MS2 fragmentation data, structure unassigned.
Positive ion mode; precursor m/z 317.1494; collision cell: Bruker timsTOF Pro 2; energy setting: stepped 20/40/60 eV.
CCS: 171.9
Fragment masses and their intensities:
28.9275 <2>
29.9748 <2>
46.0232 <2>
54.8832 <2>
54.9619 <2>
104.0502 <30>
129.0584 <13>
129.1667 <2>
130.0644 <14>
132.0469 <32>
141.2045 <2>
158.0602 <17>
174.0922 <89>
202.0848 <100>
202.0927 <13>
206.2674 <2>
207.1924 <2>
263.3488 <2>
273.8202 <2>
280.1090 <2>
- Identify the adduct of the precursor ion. [M+H]+
- Which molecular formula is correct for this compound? C17H20N2O4
- SMILES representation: C(CC1Cc2ccccc2NC1=O)C(=O)N1CCCC1C(=O)O
